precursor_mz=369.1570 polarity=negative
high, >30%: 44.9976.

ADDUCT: [M+HCOO]-
CANDIDATE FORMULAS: C18H20N4O2 (+0.5 ppm), C18H28OS2 (+2.0 ppm), C13H23F3N4S (-2.3 ppm); 17 CHNOPSFCl formulas within 5 ppm
FORMULA: C18H20N4O2
SMILES: COc1cc(CNn2cnnc2)ccc1OCCc1ccccc1
INSTRUMENT: Orbitrap ID-X
COLLISION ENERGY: 15% (normalized)
